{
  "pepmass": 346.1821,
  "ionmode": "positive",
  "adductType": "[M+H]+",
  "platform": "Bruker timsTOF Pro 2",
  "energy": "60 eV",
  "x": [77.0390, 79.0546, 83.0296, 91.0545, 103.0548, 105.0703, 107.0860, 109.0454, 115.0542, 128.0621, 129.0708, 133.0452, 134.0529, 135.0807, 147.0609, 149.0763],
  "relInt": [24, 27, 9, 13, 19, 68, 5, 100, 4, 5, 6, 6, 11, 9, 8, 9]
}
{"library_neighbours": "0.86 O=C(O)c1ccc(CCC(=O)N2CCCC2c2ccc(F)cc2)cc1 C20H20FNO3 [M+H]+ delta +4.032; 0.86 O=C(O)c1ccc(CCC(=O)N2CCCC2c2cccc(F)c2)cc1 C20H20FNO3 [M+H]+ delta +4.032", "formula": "C20H24FNO3", "diagnostic_ions": "109.0454 = fluorobenzyl; 91.0545 = benzyl/tropylium; 77.0390 = phenyl", "smiles": "C(c1ccc(F)cc1)C(CO)CNC(=O)COc1cc(C)cc(C)c1"}
